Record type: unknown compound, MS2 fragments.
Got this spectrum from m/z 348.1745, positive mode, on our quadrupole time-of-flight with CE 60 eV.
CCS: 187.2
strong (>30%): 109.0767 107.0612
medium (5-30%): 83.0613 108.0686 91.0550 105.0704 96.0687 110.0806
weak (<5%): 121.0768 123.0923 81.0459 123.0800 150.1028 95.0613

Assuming [M+H]+, what neutral mass results? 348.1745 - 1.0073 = 347.1672 Da.
Mass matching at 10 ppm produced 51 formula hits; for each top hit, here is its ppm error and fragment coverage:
C11H25N9S2 -0.6 ppm, 98%
C16H19F2N7 +0.6 ppm, 98%
C18H25N3O2S +1.4 ppm, 98%
C10H21N9O5 +1.9 ppm, 98%
Same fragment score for C18H25N3O2S and C11H25N9S2; reported formula C18H25N3O2S (error +1.4 ppm, RDBE 8).
Working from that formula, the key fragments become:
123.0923 C7H11N2+, loss of C11H15NO2S
121.0768 C7H9N2+, loss of C11H17NO2S
109.0767 C6H9N2+, loss of C12H17NO2S
108.0686 C6H8N2+, loss of C12H18NO2S
107.0612 C6H7N2+, loss of C12H19NO2S
105.0704 C8H9+, loss of C10H17N3O2S
96.0687 C5H8N2+, loss of C13H18NO2S
91.0550 C7H7+, loss of C11H19N3O2S; benzyl/tropylium
83.0613 C4H7N2+, loss of C14H19NO2S
This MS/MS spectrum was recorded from CCC(C)c1ccc(S(=O)(=O)N2CCC(c3nccn3C)C2)cc1, which has the formula C18H25N3O2S.
